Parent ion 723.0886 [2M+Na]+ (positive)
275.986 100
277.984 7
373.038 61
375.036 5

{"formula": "C16H15ClN2O3S", "fragments": "373.038 C16H15ClN2NaO3S+", "instrument": "Bruker timsTOF Pro 2", "collision_energy": "60 eV", "ccs": "237.3"}
